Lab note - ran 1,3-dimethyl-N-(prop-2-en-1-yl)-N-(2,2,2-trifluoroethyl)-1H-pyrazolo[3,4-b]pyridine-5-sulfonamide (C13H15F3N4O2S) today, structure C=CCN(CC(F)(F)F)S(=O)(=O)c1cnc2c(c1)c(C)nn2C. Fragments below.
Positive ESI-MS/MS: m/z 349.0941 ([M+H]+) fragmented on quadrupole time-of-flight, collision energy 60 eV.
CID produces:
78.034   54
79.042   63
80.049   30
92.050   33
104.050   57
105.045   51
119.061   116
129.045   41 "C8H5N2+"
132.056   62 "C7H6N3+"
136.088   28
146.071   205 "C8H8N3+"
147.079   1000
Collision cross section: 172.1
